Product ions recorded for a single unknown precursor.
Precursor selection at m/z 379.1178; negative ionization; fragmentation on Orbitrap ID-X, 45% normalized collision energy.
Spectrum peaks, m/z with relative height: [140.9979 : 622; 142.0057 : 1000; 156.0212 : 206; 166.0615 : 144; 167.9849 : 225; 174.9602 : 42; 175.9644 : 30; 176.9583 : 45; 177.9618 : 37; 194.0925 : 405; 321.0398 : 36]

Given [M-H]-, one obtains M = 379.1178 + 1.0073 = 380.1251 Da.
71 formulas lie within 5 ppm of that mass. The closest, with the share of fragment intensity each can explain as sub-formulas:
C17H21ClN4O4 -0.1 ppm, 96%
C16H21N4O5P +0.3 ppm, 96%
C15H17FN6O5 +1.7 ppm, 86%
Explained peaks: C17H21ClN4O4 ties C16H21N4O5P. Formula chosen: C17H21ClN4O4 (-0.1 ppm, RDBE 9).
Consistent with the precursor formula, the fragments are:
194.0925 C9H12N3O2-, loss of C8H8ClNO2
166.0615 C7H8N3O2-, loss of C10H12ClNO2
Which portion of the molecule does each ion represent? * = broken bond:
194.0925 *CN1CCC2(CC1)NC(=O)N(C)C2=O
166.0615 *N1CCC2(CC1)NC(=O)N(*)C2=O
Record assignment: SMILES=COc1ccc(Cl)cc1NC(=O)CN1CCC2(CC1)NC(=O)N(C)C2=O; formula=C17H21ClN4O4
